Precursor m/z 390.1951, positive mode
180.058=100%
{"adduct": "[M+H]+", "neutral_mass": "389.1870", "formula": "C21H28ClN3O2", "precursor_ion": "C21H29ClN3O2+", "smiles": "O=C(CN1CCc2ccc(Cl)cc2C1)N1CCC(C(=O)N2CCCC2)CC1", "name": "2-(7-chloro-1,2,3,4-tetrahydroisoquinolin-2-yl)-1-[4-(pyrrolidine-1-carbonyl)piperidin-1-yl]ethan-1-one", "instrument": "Bruker timsTOF Pro 2", "collision_energy": "40 eV", "ccs": "191.7"}
